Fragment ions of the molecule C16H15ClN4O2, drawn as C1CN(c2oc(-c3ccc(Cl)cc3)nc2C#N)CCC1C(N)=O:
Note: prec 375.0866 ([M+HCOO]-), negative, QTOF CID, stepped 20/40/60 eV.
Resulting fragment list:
329.082 100 C16H14ClN4O2-
217.006 66
106.005 6 C4N3O-
CCS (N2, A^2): 193.1
